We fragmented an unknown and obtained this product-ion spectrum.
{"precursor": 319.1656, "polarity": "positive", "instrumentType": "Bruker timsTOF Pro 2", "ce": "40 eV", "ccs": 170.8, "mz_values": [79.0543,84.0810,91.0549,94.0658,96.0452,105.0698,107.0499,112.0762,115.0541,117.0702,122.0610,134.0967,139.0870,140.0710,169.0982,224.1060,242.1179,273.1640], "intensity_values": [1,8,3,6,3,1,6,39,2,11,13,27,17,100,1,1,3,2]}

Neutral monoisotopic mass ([M+H]+): 319.1656 - 1.0073 = 318.1583 Da
formula_candidates=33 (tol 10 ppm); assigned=C17H22N2O4; error=+1.2 ppm; rdbe=8
Explained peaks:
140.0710 C7H10NO2+, loss of C10H13NO2
139.0870 C7H11N2O+, loss of C10H12O3
134.0967 C9H12N+, loss of C8H11NO4
122.0610 C7H8NO+, loss of C10H15NO3
117.0702 C9H9+, loss of C8H14N2O4
112.0762 C6H10NO+, loss of C11H13NO3
107.0499 C7H7O+, loss of C10H16N2O3
94.0658 C6H8N+, loss of C11H15NO4
84.0810 C5H10N+, loss of C12H13NO4; tetrahydropyridinium (piperidine type)
Confirmed: c1cccc(C(C)(CNC(=O)C2CCN(C)C(=O)C2)C(=O)O)c1 (C17H22N2O4).
